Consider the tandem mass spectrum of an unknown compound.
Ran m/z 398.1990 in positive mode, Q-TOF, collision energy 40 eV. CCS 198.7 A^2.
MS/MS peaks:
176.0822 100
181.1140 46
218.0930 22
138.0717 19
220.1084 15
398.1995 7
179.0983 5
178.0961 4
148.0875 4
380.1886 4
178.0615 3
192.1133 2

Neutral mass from [M+H]+: 398.1990 - 1.0073 = 397.1917 Da.
10 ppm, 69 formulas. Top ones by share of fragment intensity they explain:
C21H24FN5O2 +0.8 ppm, 98%
C18H25F2N5O3 -2.1 ppm, 97%
C19H29FN3O3P -3.4 ppm, 97%
C20H29ClFN3O2 -3.8 ppm, 97%
C16H27N7O3S +5.3 ppm, 86%
Most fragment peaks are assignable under C21H24FN5O2, so it is kept (+0.8 ppm, RDBE 12).
Identify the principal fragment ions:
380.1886 C21H23FN5O+, loss of water (H2O)
220.1084 C11H14N3O2+, loss of C10H11FN2
218.0930 C11H12N3O2+, loss of C10H13FN2
181.1140 C10H14FN2+, loss of C11H11N3O2
179.0983 C10H12FN2+, loss of C11H13N3O2
178.0961 C9H12N3O+, loss of C12H13FN2O
176.0822 C9H10N3O+, loss of C12H15FN2O
148.0875 C8H10N3+, loss of C13H15FN2O2
138.0717 C8H9FN+, loss of C13H16N4O2
Structural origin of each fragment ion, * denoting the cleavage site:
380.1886 *c1cc2nc(C)c(CCC(=O)N3CCN(c4ccccc4F)CC3)c(C)n2n1
220.1084 *C(=O)CCc1c(C)nc2cc(O)nn2c1C
218.0930 *C(=O)CCc1c(C)nc2cc(O)nn2c1C
181.1140 *N1CCN(c2ccccc2F)CC1
Output: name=1-[4-(2-fluorophenyl)piperazin-1-yl]-3-{2-hydroxy-5,7-dimethylpyrazolo[1,5-a]pyrimidin-6-yl}propan-1-one; formula=C21H24FN5O2; smiles=Cc1nc2cc(O)nn2c(C)c1CCC(=O)N1CCN(c2ccccc2F)CC1
